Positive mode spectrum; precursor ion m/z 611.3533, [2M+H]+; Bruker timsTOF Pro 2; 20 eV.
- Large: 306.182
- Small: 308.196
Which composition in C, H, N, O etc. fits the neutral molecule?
C16H23N3O3
Peak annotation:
306.182 C16H24N3O3+
